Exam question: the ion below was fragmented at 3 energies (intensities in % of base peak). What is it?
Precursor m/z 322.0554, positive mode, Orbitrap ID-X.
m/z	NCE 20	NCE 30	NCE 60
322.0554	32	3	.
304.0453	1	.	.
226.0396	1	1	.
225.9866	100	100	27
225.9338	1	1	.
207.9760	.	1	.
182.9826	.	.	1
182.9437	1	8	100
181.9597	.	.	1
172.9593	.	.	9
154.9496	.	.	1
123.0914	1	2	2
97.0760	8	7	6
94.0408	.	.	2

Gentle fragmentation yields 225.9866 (C9H9BrNO+) as the main ion, while stronger fragmentation makes 182.9437 (C7H4BrO+) the main ion.
1. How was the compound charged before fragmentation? [M+H]+
2. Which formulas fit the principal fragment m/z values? 225.9866 C9H9BrNO+; 182.9437 C7H4BrO+
3. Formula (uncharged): C14H16BrN3O
4. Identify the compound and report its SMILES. c1(C)cc(C)n(CCNC(=O)c2cccc(Br)c2)n1
5. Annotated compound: 3-bromo-N-[2-(3,5-dimethyl-1H-pyrazol-1-yl)ethyl]benzamide
